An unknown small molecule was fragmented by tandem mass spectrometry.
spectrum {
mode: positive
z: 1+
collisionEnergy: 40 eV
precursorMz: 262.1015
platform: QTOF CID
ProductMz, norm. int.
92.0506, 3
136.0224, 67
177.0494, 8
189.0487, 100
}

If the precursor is [M+H]+, then M = 262.1015 - 1.0073 = 261.0942 Da.
Mass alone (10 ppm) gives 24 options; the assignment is C13H15N3OS, error +2.5 ppm, RDBE 8.
Consistent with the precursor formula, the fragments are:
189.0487 C10H9N2S+, loss of C3H7NO
177.0494 C9H9N2S+, loss of C4H7NO
Fragment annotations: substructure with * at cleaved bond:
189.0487 *CCc1nc(-c2ccccn2)cs1
177.0494 *Cc1nc(-c2ccccn2)cs1
Compound: CC(=O)N(C)CCc1nc(-c2ccccn2)cs1; Formula: C13H15N3OS
Caveat: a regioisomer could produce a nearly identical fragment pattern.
